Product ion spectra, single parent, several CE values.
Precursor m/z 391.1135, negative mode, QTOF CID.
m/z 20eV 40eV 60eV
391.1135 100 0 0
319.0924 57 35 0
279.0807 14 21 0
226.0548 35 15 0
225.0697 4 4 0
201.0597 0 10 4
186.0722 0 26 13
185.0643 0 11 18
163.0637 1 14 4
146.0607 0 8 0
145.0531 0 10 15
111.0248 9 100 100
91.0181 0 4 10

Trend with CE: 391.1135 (C19H20FN2O4S-) dominant early, 111.0248 (C6H4FO-) dominant late.
1. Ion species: [M-H]-
2. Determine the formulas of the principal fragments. 319.0924 C16H16FN2O2S-; 279.0807 C13H15N2O3S-; 226.0548 C10H12NO3S-; 163.0637 C9H9NO2-; 145.0531 C9H7NO-; 111.0248 C6H4FO-; 91.0181 C6H3O-
3. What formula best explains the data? C19H21FN2O4S
4. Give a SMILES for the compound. CC(Oc1cccc(F)c1)C(=O)Nc1ccc(S(=O)(=O)NCC2CC2)cc1
